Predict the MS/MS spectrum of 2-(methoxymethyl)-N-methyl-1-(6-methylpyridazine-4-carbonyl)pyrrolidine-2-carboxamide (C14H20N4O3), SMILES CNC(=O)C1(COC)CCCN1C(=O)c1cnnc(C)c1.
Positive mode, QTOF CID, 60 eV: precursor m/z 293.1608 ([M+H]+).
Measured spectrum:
65.0391:4 67.0422:5 68.0495:4 78.0344:3 79.0296:16 80.0500:9 82.0291:4 82.0658:27 86.0605:3 93.0455:6 94.0534:100 96.0452:2 98.0601:2 109.0769:6 110.0608:2 114.0923:17 123.0561:4 188.0826:3
CCS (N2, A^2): 169.4
